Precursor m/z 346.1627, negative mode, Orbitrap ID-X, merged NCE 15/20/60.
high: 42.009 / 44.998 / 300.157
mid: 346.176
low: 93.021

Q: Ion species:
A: [M+HCOO]-
Q: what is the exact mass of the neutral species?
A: 301.1651
Q: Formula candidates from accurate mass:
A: C14H27N3S2 (-0.5 ppm), C19H21F2N (+1.0 ppm), C14H19N7O (-2.0 ppm), C9H19F4N7 (+2.3 ppm), C16H28ClNS (+4.6 ppm); 9 CHNOPSFCl formulas within 5 ppm
Q: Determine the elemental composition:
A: C14H19N7O
Q: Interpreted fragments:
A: 300.157 C14H18N7O-
Q: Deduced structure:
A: CCCn1nnnc1NCc1ccc2c(c1)n(C)c(=O)n2C
